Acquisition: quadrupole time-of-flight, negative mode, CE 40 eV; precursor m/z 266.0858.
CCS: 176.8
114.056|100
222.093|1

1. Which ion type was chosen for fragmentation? [M-H]-
2. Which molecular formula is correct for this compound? C13H17NO3S
3. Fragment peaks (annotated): 114.056 C5H8NO2-
4. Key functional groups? carboxylic acid, amide, pyrrolidine, thiophene
5. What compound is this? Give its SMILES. O=C(O)C1CCN(C(=O)CCCc2cccs2)C1
